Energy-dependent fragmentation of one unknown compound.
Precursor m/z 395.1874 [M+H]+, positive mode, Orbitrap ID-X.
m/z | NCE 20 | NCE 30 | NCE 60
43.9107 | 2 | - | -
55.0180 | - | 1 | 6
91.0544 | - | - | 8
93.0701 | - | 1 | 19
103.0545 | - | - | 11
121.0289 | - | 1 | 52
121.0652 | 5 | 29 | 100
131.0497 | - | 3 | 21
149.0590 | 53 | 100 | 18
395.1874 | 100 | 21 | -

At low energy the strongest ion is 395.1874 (C22H24FN4O2+), but at high energy 121.0652 (C8H9O+) outgrows it.
Question: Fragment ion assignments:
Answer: 149.0590 C9H9O2+; 131.0497 C9H7O+; 121.0652 C8H9O+; 121.0289 C7H5O2+; 103.0545 C8H7+; 93.0701 C7H9+
Question: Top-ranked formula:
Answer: C22H23FN4O2
Question: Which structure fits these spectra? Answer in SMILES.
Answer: N1(C(=O)c2ccccc2OCC)CCN(c2nccn2-c2ccccc2F)CC1
